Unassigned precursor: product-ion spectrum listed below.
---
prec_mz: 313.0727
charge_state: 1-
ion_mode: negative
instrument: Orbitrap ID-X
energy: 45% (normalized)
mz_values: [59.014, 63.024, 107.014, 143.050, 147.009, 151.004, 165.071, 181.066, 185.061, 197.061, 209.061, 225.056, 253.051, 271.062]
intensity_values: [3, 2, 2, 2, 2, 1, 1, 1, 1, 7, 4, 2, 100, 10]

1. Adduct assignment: [M-H]-
2. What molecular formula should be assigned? C17H14O6
3. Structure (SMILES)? CC(=O)OC1C(=O)c2c(O)cc(O)cc2OC1c1ccccc1
